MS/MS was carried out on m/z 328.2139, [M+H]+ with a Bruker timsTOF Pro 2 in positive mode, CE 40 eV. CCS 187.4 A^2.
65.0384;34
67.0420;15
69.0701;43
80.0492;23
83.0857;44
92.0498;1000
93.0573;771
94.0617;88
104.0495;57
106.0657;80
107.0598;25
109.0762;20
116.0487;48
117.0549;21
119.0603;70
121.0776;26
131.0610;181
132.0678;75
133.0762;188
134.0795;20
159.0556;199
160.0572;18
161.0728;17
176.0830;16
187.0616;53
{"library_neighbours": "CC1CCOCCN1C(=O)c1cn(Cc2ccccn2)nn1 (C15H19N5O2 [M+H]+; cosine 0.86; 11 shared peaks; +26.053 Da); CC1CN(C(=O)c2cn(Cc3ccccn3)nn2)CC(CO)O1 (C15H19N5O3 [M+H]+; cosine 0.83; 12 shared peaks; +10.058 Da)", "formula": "C18H25N5O", "fragments": "106.0657 C7H8N+; 93.0573 C6H7N+; 92.0498 C6H6N+", "groups": "amide, pyridine", "smiles": "CC(C)CC1(CNC(=O)c2cn(Cc3cccnc3)nn2)CCC1"}
